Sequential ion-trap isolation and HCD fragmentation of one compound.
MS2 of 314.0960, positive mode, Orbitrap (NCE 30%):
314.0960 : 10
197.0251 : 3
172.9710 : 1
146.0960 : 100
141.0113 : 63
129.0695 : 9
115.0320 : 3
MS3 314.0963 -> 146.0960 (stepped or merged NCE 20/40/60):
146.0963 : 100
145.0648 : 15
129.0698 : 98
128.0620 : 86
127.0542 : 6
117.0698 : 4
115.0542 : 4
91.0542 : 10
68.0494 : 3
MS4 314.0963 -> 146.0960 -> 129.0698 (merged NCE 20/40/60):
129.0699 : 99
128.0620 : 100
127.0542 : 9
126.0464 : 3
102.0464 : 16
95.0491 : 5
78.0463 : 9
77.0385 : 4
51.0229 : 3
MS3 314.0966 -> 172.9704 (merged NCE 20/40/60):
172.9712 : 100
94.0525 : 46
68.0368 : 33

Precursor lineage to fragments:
C16H16N3O2S+ -(C6H4N2O2S)-> C10H12N+ -(H3N)-> C10H9+
adduct: [M+H]+
formula: C16H15N3O2S
smiles: Cc1cc(N2C(=O)C3CCC(c4ccccc4)N3C2=O)sn1
name: (5S,7aS)-2-(3-methyl-1,2-thiazol-5-yl)-5-phenyl-hexahydro-1H-pyrrolo[1,2-c]imidazole-1,3-dione
